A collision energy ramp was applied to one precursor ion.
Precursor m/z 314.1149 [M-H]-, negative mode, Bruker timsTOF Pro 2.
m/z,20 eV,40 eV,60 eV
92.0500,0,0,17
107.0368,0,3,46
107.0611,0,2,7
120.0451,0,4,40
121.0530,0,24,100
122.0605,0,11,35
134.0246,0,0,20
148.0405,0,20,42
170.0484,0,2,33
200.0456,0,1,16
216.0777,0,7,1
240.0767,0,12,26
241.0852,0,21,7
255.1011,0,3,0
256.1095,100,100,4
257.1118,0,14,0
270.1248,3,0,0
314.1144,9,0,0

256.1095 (C14H14N3O2-) rules the low-energy spectrum, and 121.0530 (C7H7NO-) rules the high-energy one.
1. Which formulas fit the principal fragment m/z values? 256.1095 C14H14N3O2-; 240.0767 C13H10N3O2-; 148.0405 C8H6NO2-; 134.0246 C7H4NO2-; 122.0605 C7H8NO-; 121.0530 C7H7NO-; 120.0451 C7H6NO-; 92.0500 C6H6N-
2. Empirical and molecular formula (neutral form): C16H17N3O4
3. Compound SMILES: c1(C(=O)Nc2ccc(OCC(=O)O)cc2C)cnn(C2CC2)c1
4. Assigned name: 2-[4-(1-cyclopropyl-1H-pyrazole-4-amido)-3-methylphenoxy]acetic acid
